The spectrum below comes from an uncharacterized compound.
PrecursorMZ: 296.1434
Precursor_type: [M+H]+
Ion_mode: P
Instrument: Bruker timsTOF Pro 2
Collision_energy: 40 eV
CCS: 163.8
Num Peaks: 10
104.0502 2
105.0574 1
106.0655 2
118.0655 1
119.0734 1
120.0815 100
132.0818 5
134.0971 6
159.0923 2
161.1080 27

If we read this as [M+H]+, the neutral should be 296.1434 - 1.0073 = 295.1361 Da.
Taking C14H21N3O2S from the 23 candidates at 10 ppm (+2.3 ppm error, RDBE 6).
Fragment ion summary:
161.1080 C10H13N2+, loss of C4H9NO2S
134.0971 C9H12N+, loss of C5H10N2O2S
132.0818 C9H10N+, loss of C5H12N2O2S
120.0815 C8H10N+, loss of C6H12N2O2S
Q: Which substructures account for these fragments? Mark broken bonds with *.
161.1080 *N1CCN(c2ccccc2)CC1
All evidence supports C14H21N3O2S with the connectivity O=S(=O)(N1CCCC1)N1CCN(c2ccccc2)CC1.
